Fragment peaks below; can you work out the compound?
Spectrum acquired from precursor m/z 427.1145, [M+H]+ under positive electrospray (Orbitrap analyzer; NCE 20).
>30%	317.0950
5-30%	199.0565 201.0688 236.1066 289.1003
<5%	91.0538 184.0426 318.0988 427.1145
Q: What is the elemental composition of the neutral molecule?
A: C22H22N2O3S2
Q: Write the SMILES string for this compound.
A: NS(=O)(=O)c1ccc(CCNC(=O)C(Sc2ccccc2)c2ccccc2)cc1
